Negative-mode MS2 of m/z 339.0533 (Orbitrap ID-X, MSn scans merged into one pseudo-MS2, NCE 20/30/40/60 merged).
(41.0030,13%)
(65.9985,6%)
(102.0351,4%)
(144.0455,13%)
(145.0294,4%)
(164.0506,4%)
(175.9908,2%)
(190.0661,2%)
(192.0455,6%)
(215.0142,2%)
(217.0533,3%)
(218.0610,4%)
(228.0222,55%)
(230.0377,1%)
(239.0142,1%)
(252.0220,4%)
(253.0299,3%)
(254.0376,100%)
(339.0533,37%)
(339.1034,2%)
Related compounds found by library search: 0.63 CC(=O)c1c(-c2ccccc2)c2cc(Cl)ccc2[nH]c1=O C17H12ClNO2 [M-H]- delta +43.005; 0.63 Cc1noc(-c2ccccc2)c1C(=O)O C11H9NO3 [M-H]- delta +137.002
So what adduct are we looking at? [M-H]-
Monoisotopic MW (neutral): 340.0615
Formulas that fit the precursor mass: C9H17N4O6PS (-0.2 ppm), C18H13ClN2O3 (-2.6 ppm), C10H15Cl2FN6O2 (-3.5 ppm), C12H18Cl2F4O2 (-4.2 ppm); 58 CHNOPSFCl formulas within 5 ppm
Write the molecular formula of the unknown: C18H13ClN2O3
Which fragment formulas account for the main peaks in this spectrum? 228.0222 C13H7ClNO-; 192.0455 C13H6NO-; 164.0506 C12H6N-; 65.9985 C3NO-
Which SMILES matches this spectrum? Cc1cc(C(=O)Nc2ccc(Cl)cc2C(=O)c2ccccc2)on1
